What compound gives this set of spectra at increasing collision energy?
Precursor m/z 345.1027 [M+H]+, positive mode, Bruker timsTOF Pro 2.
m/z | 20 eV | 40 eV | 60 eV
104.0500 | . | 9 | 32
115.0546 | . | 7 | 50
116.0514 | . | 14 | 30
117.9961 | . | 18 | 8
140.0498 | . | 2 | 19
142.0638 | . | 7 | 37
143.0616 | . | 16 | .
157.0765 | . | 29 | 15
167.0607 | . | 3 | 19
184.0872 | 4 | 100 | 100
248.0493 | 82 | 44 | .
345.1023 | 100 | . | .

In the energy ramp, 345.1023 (C16H17N4O3S+) starts as the base peak and 184.0872 (C11H10N3+) ends as it.
What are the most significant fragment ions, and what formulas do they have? 248.0493 C11H10N3O2S+; 184.0872 C11H10N3+; 167.0607 C11H7N2+; 157.0765 C10H9N2+; 140.0498 C10H6N+; 117.9961 C3H4NO2S+
Molecular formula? C16H16N4O3S
Canonical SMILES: Cc1cnc(NS(=O)(=O)c2c(C)noc2C)nc1-c1ccccc1
